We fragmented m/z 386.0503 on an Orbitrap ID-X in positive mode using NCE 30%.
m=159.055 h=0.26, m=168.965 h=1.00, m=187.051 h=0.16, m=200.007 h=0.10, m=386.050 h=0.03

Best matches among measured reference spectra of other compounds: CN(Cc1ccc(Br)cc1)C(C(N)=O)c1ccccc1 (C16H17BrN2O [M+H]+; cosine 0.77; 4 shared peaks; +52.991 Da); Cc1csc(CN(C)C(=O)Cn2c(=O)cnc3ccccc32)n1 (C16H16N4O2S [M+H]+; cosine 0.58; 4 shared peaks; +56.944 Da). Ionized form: [M+H]+. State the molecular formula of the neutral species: C18H16BrN3O2. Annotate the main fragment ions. 187.051 C10H7N2O2+, 168.965 C7H6Br+, 159.055 C9H7N2O+. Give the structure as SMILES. CN(Cc1ccccc1Br)C(=O)Cc1n[nH]c(=O)c2ccccc12.
